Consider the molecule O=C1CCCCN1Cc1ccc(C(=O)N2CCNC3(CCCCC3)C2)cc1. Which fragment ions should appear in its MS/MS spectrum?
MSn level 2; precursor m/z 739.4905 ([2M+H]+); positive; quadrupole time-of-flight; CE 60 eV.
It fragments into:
30-100%: 259.1445 370.2497
5-30%: 216.1022 276.1696 353.2216
0-5%: 327.2081
CCS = 287.6
